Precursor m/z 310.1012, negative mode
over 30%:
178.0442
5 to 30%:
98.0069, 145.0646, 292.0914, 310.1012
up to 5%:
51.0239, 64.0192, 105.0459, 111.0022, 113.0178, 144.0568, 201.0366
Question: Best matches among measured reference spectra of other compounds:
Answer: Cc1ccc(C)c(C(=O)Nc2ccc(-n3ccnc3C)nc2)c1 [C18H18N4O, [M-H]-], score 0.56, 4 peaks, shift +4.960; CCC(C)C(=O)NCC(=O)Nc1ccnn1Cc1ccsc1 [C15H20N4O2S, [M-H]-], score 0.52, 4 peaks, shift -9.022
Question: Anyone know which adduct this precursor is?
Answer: [M-H]-
Question: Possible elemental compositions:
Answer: C15H19FNO3P (-0.6 ppm), C9H18F5N3OS (-1.9 ppm), C17H17N3OS (-2.4 ppm), C11H16F3N3O4 (-2.6 ppm), C10H19F5NO2P (+3.6 ppm); 22 CHNOPSFCl formulas within 5 ppm
Question: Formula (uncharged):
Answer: C17H17N3OS
Question: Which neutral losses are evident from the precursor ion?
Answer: H2O (water) to 292.0914
Question: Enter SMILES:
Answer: Cc1sc(-c2ccn[nH]2)cc1NC(=O)CCc1ccccc1
Question: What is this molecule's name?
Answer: N-[2-METHYL-5-(1H-PYRAZOL-5-YL)THIOPHEN-3-YL]-3-PHENYLPROPANAMIDE
Question: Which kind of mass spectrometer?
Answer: Orbitrap ID-X, MSn scans merged into one pseudo-MS2
Question: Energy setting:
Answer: NCE 20/30/40/60 merged
